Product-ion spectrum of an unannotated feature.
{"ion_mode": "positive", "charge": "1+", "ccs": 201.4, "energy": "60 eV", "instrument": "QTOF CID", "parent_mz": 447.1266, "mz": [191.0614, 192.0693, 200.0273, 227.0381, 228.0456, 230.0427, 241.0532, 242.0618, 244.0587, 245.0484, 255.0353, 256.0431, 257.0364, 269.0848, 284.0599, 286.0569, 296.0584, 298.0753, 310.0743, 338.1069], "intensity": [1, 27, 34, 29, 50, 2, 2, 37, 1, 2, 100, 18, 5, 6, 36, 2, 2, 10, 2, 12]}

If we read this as [M+H]+, the neutral should be 447.1266 - 1.0073 = 446.1193 Da.
314 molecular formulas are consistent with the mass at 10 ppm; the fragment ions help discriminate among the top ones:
C25H20FN2O3P -0.5 ppm, 100%
C24H16F2N4O3 +0.6 ppm, 100%
C21H23ClN4O3S +3.1 ppm, 100%
Coverage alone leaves C21H23ClN4O3S and C24H16F2N4O3 tied. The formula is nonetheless C21H23ClN4O3S (+3.1 ppm, RDBE 12).
Key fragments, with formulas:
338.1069 C19H17ClN3O+, loss of C2H7NO2S
298.0753 C16H13ClN3O+, loss of C5H11NO2S
284.0599 C15H11ClN3O+, loss of C6H13NO2S
Fragment-to-structure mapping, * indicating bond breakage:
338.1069 *C1CCCN(C(=O)c2ccc3ncn(-c4ccc(Cl)cc4)c3c2)C1
Spectrum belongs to N-({1-[1-(4-chlorophenyl)-1H-1,3-benzodiazole-6-carbonyl]piperidin-3-yl}methyl)methanesulfonamide (C21H23ClN4O3S); structure given as c12ccc(C(=O)N3CCCC(CNS(C)(=O)=O)C3)cc1n(-c1ccc(Cl)cc1)cn2.
